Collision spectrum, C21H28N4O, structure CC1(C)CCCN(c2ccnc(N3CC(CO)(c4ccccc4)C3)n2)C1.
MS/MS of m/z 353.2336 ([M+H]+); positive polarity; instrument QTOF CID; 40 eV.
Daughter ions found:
> 30 %:
219.161 353.234
5–30 %:
207.161 335.224
≤ 5 %:
117.070 129.070 221.176 323.223
CCS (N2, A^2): 193.6
